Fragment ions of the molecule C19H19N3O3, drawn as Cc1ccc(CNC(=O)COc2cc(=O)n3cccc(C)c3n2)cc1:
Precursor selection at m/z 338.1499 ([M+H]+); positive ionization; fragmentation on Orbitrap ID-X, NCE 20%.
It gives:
338.1492 49 C19H20N3O3+
321.1228 4 C19H17N2O3+
246.0872 22 C12H12N3O3+
234.0873 4 C11H12N3O3+
217.0607 58 C11H9N2O3+
189.0657 12 C10H9N2O2+
184.0754 2
177.0658 11 C9H9N2O2+
105.0697 100 C8H9+
